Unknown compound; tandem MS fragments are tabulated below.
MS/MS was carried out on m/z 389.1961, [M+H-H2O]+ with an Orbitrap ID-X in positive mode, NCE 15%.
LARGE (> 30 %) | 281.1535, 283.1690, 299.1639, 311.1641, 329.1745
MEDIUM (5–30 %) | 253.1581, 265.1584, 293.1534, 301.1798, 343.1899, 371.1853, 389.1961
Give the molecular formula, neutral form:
C22H30O7
Structure, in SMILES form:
C=C1C(=O)C23C(O)C1CCC2C12COC3(O)C(O)C1C(C)(C)CCC2OC(C)=O
Name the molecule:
Lasiokaurin
